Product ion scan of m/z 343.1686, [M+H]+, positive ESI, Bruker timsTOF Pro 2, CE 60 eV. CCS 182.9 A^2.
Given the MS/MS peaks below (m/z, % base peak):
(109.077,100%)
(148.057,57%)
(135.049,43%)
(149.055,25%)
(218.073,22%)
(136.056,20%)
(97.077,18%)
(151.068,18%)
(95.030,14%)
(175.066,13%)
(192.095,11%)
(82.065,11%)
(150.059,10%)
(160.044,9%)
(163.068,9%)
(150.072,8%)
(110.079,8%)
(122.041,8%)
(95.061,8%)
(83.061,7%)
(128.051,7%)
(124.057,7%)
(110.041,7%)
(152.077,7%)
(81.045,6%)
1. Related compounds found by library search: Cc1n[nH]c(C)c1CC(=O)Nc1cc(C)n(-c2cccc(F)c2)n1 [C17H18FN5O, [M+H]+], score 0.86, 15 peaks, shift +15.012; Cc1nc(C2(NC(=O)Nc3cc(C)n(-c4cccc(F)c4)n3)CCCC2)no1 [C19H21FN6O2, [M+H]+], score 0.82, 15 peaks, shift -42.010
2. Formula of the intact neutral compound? C17H19FN6O
3. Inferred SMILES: Cc1cc(NC(=O)NCCc2ccnn2C)nn1-c1cccc(F)c1
4. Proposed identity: 3-[1-(3-fluorophenyl)-5-methyl-1H-pyrazol-3-yl]-1-[2-(1-methyl-1H-pyrazol-5-yl)ethyl]urea
